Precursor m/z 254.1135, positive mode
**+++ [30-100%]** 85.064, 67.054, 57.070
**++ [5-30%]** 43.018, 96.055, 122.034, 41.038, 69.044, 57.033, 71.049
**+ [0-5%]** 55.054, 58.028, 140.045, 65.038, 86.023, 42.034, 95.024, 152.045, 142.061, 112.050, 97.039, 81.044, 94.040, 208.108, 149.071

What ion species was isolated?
[M+H]+
Molecular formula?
C11H15N3O4
Give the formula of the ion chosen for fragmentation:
C11H16N3O4+
Annotated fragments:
96.055 C4H6N3+; 85.064 C5H9O+; 67.054 C5H7+; 57.070 C4H9+; 43.018 C2H3O+
Which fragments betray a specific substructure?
57.070 = butyl cation
Unsaturation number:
6
In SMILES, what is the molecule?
O=C(O)Cn1cc(NC(=O)C2CCCCO2)cn1
Instrument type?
Orbitrap ID-X
Collision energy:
NCE 60
